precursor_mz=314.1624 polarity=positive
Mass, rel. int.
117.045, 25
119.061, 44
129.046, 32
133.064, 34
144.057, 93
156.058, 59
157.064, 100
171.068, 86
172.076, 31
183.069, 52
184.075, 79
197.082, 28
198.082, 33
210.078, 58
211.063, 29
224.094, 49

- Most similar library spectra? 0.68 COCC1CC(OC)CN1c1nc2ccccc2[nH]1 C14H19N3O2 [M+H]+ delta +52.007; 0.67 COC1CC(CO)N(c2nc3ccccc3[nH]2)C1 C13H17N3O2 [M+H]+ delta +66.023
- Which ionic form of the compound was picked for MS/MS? [M+H]+
- Determine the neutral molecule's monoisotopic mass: 313.1539
- Possible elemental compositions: C10H25Cl2N7 (+0.9 ppm), C16H19N5O2 (+4.0 ppm), C13H23ClF3N3 (+6.0 ppm), C11H17F2N9 (-7.6 ppm); 26 CHNOPSFCl formulas within 10 ppm
- What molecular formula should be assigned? C16H19N5O2
- Ion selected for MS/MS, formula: C16H20N5O2+
- Note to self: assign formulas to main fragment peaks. 210.078 C11H8N5+, 171.068 C9H7N4+, 156.058 C9H6N3+
- Propose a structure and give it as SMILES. CCOC(CC)C(=O)Nc1ccc(-n2ncc(C#N)c2N)cc1
- MS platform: Bruker timsTOF Pro 2
- Which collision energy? 60 eV
